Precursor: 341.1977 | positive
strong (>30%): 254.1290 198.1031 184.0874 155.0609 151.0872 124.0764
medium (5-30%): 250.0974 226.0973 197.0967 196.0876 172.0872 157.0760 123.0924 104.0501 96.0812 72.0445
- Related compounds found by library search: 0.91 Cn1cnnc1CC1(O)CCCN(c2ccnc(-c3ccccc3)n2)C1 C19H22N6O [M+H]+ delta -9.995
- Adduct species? [M+H]+
- What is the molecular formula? C19H24N4O2
- Deduced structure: CN(C)C(=O)CC1(O)CCCN(c2ccnc(-c3ccccc3)n2)C1
- Which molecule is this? 2-[3-hydroxy-1-(2-phenylpyrimidin-4-yl)piperidin-3-yl]-N,N-dimethylacetamide
- MS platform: Bruker timsTOF Pro 2
- Energy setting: 60 eV
- Collision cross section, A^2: 186.0
